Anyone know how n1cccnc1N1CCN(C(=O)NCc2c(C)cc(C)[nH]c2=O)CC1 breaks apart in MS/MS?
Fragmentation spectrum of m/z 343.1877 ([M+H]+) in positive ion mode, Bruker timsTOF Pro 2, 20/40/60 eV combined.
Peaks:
m/z	norm. int.	Annotation
136.0765	100	C8H10NO+
165.1142	34	C8H13N4+
122.0719	18	C6H8N3+
179.0820	15	C9H11N2O2+
108.0814	13	C7H10N+
93.0578	5	C6H7N+
343.1884	2	C17H23N6O2+
CCS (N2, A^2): 187.8
